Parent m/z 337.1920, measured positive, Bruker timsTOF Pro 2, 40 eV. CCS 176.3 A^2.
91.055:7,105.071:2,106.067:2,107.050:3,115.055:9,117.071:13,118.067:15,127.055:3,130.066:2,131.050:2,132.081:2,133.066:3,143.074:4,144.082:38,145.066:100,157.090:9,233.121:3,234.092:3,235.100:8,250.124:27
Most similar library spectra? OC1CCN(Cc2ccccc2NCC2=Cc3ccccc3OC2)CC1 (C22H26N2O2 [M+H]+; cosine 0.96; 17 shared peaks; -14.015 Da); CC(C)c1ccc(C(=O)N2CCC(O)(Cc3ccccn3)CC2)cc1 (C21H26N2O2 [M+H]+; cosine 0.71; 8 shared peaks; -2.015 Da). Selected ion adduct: [M+H]+. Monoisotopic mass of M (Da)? 336.1838. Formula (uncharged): C21H24N2O2. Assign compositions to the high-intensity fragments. 250.124 C17H16NO+; 145.066 C10H9O+; 144.082 C10H10N+. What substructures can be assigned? tertiary amine, aniline nitrogen, benzene ring, morpholine. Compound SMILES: c1ccc(NCC2=Cc3ccccc3OC2)c(CN2CCOCC2)c1.
